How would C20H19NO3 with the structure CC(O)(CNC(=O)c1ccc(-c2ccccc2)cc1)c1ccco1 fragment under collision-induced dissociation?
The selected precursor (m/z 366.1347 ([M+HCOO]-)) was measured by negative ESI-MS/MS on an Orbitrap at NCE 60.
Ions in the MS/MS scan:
big peaks (above 30% of base peak): 44.9977
mid-size peaks (5-30%): 70.0292 [C3H4NO-] 98.0241 [C4H4NO2-] 252.1020 [C16H14NO2-]
small peaks (below 5%): 41.9979 [CNO-] 67.0183 [C4H3O-] 110.0003 210.0909
